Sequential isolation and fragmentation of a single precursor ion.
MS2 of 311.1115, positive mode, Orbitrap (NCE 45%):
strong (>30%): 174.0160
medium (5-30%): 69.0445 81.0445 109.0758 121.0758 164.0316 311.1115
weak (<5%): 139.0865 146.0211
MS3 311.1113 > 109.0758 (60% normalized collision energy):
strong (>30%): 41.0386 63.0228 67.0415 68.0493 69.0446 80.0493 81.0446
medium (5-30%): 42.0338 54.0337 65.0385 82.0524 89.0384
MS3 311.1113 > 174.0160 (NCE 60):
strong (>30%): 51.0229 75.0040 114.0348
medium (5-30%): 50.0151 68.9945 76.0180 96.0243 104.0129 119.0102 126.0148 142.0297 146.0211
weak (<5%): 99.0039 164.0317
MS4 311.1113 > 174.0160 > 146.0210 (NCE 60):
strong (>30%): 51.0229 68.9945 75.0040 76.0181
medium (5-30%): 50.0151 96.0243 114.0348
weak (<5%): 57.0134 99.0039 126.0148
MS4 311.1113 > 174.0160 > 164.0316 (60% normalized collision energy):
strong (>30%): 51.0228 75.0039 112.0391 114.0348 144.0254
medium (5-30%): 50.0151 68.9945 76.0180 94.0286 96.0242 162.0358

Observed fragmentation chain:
C14H14F3N4O+ -(C8H5F3N2O)-> C6H9N2+
C14H14F3N4O+ -(C7H11N3)-> C7H3F3NO+ -(CO)-> C6H3F3N+
- Determine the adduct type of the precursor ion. [M+H]+
- Composition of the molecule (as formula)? C14H13F3N4O
- Report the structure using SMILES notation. O=C(c1ccc(C(F)(F)F)nc1)N1CC(Cn2ccnc2)C1
